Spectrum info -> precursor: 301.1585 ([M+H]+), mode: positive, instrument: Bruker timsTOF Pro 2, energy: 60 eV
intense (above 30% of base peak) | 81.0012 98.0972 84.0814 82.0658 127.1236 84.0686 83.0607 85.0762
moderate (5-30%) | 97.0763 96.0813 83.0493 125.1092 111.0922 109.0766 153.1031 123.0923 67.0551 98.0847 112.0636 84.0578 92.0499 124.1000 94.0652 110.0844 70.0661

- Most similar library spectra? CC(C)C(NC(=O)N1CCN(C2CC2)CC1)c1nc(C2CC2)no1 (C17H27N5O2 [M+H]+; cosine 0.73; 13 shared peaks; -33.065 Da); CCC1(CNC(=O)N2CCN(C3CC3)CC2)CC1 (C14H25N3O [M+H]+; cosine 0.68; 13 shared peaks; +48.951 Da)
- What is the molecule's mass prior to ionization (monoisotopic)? 300.1508
- Chemical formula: C14H24N2O3S
- Compound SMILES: CS(=O)(=O)CC1(CC(=O)N2CCN(C3CC3)CC2)CC1
